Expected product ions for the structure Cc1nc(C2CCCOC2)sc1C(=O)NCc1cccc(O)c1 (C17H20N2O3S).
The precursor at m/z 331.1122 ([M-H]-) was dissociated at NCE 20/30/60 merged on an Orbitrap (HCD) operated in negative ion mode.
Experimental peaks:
41.998 (25)
70.996 (45)
148.040 (100)
182.064 (9)
331.112 (16)
